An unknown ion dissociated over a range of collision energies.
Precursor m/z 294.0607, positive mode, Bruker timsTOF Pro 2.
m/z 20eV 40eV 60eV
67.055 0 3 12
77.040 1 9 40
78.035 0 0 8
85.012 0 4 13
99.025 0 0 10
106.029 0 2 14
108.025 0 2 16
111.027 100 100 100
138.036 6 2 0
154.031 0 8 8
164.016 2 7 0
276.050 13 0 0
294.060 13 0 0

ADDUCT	[M+H]+
FRAGMENTS	276.050 C14H11FNO2S+; 108.025 C6H3FN+
FORMULA	C14H12FNO3S
SMILES	CC(C(=O)Nc1cc(C(=O)O)ccc1F)c1ccsc1
